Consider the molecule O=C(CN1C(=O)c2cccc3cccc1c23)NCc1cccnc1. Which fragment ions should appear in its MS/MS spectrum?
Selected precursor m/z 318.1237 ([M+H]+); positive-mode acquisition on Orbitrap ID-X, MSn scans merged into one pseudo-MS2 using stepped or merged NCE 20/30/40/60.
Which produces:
127.0541 -- 0.19, 145.0647 -- 0.26, 154.0650 -- 0.62, 155.0490 -- 0.06, 155.0602 -- 0.35
182.0600 -- 1.00, 210.0550 -- 0.11, 318.1236 -- 0.29
